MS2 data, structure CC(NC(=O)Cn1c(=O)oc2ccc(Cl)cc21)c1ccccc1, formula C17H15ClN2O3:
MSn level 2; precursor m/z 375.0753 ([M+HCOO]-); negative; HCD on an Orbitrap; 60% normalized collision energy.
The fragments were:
[{44.9976, 20}; {82.0292, 4} [C4H4NO-]; {151.9901, 3}; {154.0056, 100}; {167.9849, 4}; {182.0004, 11}]
